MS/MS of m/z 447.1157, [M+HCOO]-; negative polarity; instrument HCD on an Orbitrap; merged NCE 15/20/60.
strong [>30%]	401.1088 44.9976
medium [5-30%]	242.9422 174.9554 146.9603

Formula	C21H23ClN2O2S
Fragments	401.1088 C21H22ClN2O2S-
Smiles	CSc1ccc(CNC(=O)C2CCCN(C(=O)c3ccccc3Cl)C2)cc1
Name	1-(2-CHLOROBENZOYL)-N-{[4-(METHYLSULFANYL)PHENYL]METHYL}PIPERIDINE-3-CARBOXAMIDE
